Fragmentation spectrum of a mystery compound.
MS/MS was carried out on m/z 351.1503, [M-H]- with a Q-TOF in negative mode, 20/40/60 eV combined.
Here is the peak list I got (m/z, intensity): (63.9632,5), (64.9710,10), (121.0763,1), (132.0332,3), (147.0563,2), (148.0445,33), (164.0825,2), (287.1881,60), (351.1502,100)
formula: C16H24N4O3S
smiles: CN(C)c1ncccc1C(=O)N1CC(S(=O)(=O)NC2CCCC2)C1
